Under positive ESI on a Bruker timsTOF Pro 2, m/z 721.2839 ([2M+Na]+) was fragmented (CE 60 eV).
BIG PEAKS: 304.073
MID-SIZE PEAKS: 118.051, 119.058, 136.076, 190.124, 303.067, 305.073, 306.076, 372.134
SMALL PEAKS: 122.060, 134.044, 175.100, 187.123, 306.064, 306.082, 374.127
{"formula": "C17H23N3O3S", "precursor_ion": "C34H46N6NaO6S2+", "fragments": "304.073 C12H15N3NaO3S+, 190.124 C12H16NO+, 119.058 C5H8N2Na+", "smiles": "c1(C)nc(S(=O)(=O)N(c2ccc(OC)cc2)C(C)C2CC2)cn1C"}
